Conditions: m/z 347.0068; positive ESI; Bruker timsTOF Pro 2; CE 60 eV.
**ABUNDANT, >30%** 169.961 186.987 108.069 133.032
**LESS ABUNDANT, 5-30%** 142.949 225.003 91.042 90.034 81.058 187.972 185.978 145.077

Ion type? [M+H]+
Formula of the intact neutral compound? C12H15BrN2O3S
Any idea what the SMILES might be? Cc1cc(NC(=O)CC2CCS(=O)(=O)C2)ncc1Br
